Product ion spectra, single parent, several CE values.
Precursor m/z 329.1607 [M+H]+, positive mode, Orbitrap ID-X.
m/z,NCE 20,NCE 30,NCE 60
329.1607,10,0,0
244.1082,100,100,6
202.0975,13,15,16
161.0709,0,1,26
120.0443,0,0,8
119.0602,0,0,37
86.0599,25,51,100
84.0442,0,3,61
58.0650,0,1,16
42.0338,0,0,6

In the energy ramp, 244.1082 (C13H14N3O2+) starts as the base peak and 86.0599 (C4H8NO+) ends as it.
Give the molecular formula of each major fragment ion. 244.1082 C13H14N3O2+; 202.0975 C11H12N3O+; 161.0709 C9H9N2O+; 86.0599 C4H8NO+; 84.0442 C4H6NO+; 58.0650 C3H8N+
Chemical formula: C17H20N4O3
Enter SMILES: Cc1cc(=O)nc(-c2ccc(NC(=O)CC3COCCN3)cc2)[nH]1
